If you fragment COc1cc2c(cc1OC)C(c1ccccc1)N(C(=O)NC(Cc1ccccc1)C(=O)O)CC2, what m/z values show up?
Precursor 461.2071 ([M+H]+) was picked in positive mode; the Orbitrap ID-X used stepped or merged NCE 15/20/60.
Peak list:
{"peaks": {"91.0542": 20, "105.0335": 7, "115.0543": 14, "150.0677": 2, "165.0913": 5, "175.0758": 2, "187.0631": 4, "207.0809": 8, "221.0966": 2, "222.1042": 31, "223.0758": 3, "238.0992": 6, "253.1224": 11, "270.1489": 3, "296.1283": 100, "461.2075": 3}}
